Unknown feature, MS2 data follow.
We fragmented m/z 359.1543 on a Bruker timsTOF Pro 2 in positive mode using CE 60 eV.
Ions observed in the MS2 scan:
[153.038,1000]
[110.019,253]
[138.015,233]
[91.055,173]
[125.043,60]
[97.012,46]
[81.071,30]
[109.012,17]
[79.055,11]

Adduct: [M+H]+
Formula: C18H22N4O2S
Smiles: CCc1sc(C(=O)N2CCN(c3ncccc3C(N)=O)CC2)cc1C
Name: 2-[4-(5-ethyl-4-methylthiophene-2-carbonyl)piperazin-1-yl]pyridine-3-carboxamide
